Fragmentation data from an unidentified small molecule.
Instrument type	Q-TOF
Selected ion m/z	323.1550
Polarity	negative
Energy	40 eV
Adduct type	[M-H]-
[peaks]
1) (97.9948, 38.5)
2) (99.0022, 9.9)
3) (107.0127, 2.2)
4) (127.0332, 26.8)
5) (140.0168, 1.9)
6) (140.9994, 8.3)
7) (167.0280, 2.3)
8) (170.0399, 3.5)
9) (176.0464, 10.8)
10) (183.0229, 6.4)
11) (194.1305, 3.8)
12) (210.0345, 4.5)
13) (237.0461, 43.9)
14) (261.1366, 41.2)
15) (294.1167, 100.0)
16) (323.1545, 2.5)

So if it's [M-H]-, the molecule itself is 323.1550 + 1.0073 = 324.1623 Da.
Accurate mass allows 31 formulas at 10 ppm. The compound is C15H24N4O2S (+0.9 ppm, 6 rings plus double bonds).
Main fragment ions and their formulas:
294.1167 C13H18N4O2S-, loss of C2H5
237.0461 C9H9N4O2S-, loss of C6H14
210.0345 C8H8N3O2S-, loss of C7H15N
170.0399 C6H8N3OS-, loss of C9H15NO
127.0332 C5H7N2S-, loss of C10H16N2O2
99.0022 C3H3N2S-, loss of C12H20N2O2
97.9948 C3H2N2S-, loss of C12H21N2O2
The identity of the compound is CCNc1ncc(C(=O)NC2CCC(=O)NC2C(C)(C)C)s1, formula C15H24N4O2S.
Why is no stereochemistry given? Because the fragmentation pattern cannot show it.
